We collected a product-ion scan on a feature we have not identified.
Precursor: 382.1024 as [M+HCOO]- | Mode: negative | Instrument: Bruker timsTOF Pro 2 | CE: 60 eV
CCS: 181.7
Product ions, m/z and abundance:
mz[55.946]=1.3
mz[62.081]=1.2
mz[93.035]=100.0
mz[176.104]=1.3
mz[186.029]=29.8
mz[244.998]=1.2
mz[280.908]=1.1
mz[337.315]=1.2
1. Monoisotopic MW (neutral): 337.1038
2. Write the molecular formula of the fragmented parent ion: C17H15F3N3O4-
3. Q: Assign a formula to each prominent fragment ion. 186.029 C7H3F3N3-; 93.035 C6H5O-
4. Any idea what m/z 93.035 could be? C6H5O-
5. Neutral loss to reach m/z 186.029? C10H12O4
6. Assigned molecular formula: C16H14F3N3O2
7. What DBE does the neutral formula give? 10
8. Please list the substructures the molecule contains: alcohol; benzene ring; pyridine; pyrazole; trifluoromethyl
9. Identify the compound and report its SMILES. OC(COc1ccccc1)Cn1nc(C(F)(F)F)c2cnccc21
